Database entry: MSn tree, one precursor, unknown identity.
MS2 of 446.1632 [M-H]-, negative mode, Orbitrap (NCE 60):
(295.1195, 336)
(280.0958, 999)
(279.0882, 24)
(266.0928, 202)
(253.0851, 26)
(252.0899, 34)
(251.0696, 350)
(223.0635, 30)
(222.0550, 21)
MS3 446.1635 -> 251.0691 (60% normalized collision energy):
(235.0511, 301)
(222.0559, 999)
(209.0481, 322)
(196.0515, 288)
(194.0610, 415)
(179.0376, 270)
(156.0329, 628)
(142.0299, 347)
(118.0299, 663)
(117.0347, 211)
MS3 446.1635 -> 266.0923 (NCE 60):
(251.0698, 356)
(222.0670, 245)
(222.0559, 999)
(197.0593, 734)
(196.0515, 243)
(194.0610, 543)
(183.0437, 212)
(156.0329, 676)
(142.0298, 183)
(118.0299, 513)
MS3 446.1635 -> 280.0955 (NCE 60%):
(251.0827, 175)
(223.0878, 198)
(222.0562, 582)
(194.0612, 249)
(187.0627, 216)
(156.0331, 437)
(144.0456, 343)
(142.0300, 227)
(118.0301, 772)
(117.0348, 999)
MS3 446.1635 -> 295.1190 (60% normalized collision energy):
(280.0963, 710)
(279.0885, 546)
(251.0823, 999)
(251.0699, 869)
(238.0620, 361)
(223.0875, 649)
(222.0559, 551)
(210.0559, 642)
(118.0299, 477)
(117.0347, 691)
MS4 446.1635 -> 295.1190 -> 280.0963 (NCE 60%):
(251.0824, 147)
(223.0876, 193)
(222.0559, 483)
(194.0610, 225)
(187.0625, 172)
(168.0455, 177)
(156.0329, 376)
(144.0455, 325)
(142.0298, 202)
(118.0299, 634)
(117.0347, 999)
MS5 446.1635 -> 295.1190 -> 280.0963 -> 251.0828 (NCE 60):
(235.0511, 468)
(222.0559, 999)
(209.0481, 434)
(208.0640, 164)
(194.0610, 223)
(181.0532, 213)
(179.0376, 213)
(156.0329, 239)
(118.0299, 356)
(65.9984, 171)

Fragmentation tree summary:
C24H21FN5O3- -(C10H12FN2O)-> C14H9N3O2-
C24H21FN5O3- -(C9H9FN2O)-> C15H12N3O2-
C24H21FN5O3- -(C9H9FNO)-> C15H12N4O2-
C24H21FN5O3- -(C8H6FNO)-> C16H15N4O2- -(CH3)-> C15H12N4O2- -(HN2)-> C15H11N2O2-
Proposed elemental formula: C24H22FN5O3. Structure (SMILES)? COc1ccc(-c2cc3nc4c(c(=O)n3[nH]2)CN(C(=O)NCc2cccc(F)c2)CC4)cc1.
